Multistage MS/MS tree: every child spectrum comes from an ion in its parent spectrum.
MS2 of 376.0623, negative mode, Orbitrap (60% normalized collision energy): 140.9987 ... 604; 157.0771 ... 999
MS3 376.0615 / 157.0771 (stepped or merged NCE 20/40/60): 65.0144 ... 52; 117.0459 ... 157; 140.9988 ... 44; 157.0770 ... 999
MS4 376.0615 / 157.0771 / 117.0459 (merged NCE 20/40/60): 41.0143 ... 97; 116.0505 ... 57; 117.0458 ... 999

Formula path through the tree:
C18H16Cl2N3O2-, minus C8H7Cl2NO2 gives C10H9N2-, minus C3H4 gives C7H5N2-
1. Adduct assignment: [M+Cl]-
2. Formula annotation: C18H16ClN3O2
3. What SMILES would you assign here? COc1ccc(Cl)cc1NC(=O)Nc1cc(C)nc2ccccc12
